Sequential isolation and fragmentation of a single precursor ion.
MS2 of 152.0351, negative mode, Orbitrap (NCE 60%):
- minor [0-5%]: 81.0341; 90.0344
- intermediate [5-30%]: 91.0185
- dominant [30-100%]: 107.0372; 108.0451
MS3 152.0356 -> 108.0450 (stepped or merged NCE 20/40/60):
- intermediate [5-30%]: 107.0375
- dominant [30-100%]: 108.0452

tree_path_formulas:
C7H6NO3- -(CO2)-> C6H6NO-
{"adduct": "[M-H]-", "formula": "C7H7NO3", "class": "Benzenoids > Benzene and substituted derivatives > Benzoic acids and derivatives", "smiles": "Nc1cc(C(=O)O)ccc1O", "name": "3-Amino-4-hydroxybenzoic acid"}
